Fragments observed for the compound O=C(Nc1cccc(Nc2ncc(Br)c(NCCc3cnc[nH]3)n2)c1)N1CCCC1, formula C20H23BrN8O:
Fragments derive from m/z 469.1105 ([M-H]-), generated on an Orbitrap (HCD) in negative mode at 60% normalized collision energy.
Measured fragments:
78.9184, 96 Br-
81.0453, 3 C4H5N2-
144.9402, 10
158.0354, 100
224.0570, 18
250.0717, 2
303.9826, 38 C11H7BrN5O-
315.9832, 2 C12H7BrN5O-
318.1100, 3 C16H12N7O-
